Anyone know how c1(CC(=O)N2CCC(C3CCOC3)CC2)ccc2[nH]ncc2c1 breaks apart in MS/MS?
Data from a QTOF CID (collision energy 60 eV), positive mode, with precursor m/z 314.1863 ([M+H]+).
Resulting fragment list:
small peaks, 0-5%: 79.0550	81.0706	82.0656	84.0813	91.0550	103.0545
mid-size peaks, 5-30%: 77.0392	104.0503	156.1389
big peaks, 30-100%: 131.0606
Collision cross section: 183.4
